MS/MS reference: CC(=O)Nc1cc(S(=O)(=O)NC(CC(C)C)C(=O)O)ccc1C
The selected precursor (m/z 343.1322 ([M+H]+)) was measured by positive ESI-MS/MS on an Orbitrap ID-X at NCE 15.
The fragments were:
peakList = [
    (297.1272, 100),
    (180.0480, 13),
    (196.0429, 7),
    (86.0964, 6),
    (198.0585, 6),
    (241.0643, 3),
    (230.0484, 3)
]
